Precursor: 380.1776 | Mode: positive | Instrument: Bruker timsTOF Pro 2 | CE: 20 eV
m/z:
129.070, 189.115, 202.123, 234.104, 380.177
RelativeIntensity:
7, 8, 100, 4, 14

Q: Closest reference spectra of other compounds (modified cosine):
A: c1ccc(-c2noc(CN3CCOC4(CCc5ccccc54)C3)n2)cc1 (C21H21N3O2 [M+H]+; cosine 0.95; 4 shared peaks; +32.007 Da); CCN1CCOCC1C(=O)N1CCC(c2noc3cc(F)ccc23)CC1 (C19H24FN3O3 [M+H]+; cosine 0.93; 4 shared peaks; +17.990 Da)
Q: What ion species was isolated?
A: [M+H]+
Q: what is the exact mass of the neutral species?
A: 379.1696
Q: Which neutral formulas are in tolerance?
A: C16H27ClF5NO (+0.5 ppm), C22H22FN3O2 (+1.9 ppm), C17H31ClNO4P (+6.3 ppm), C12H26N7O5P (-7.9 ppm), C11H26N9O2PS (+9.3 ppm); 78 CHNOPSFCl formulas within 10 ppm
Q: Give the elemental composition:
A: C22H22FN3O2
Q: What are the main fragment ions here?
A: 234.104 C12H13FN3O+; 189.115 C12H15NO+; 129.070 C10H9+
Q: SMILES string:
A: Fc1cccc(Cc2noc(CN3CCOC4(CCc5ccccc54)C3)n2)c1
